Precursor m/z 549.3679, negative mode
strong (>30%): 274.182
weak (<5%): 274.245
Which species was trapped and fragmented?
[2M-H]-
Monoisotopic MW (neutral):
275.1885
What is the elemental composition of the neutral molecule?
C17H25NO2
Fragmentation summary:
274.182 C17H24NO2-
MS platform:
Bruker timsTOF Pro 2
Energy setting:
20 eV
CCS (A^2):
241.4
